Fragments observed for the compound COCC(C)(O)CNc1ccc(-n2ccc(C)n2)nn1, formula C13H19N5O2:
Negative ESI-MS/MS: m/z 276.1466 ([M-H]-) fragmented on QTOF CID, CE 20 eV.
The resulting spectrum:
over 30% | 81.0460 [C4H5N2-], 188.0937 [C9H10N5-], 276.1468 [C13H18N5O2-]
5 to 30% | 133.0765, 174.0773 [C8H8N5-]
up to 5% | 146.0598
